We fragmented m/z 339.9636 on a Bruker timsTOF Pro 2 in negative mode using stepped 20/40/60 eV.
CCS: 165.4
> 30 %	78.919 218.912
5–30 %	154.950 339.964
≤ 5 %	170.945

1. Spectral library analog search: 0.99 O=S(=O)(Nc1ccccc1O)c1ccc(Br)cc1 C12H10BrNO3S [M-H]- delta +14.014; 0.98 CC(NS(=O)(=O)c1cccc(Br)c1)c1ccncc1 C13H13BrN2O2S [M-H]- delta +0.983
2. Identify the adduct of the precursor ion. [M-H]-
3. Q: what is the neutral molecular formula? C13H12BrNO3S
4. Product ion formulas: 218.912 C6H4BrO2S-, 154.950 C6H4Br-, 78.919 Br-
5. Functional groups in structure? phenol, aniline nitrogen, sulfonamide, benzene ring, aryl bromide
6. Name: 4-bromo-N-(2-hydroxy-5-methylphenyl)benzene-1-sulfonamide
7. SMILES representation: Cc1ccc(O)c(NS(=O)(=O)c2ccc(Br)cc2)c1
